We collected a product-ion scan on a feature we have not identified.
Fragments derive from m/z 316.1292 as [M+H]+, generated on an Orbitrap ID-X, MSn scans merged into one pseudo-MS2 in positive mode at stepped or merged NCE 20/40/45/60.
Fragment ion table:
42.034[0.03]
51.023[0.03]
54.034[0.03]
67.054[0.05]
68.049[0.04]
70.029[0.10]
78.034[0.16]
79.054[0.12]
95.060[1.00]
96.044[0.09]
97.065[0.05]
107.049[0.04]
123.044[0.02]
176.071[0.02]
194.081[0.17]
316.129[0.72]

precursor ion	C16H18N3O4+
formula	C16H17N3O4
groups	amide, imide, pyridine
smiles	CC(C(=O)Nc1ccncc1)N1C(=O)C2C3CCC(O3)C2C1=O
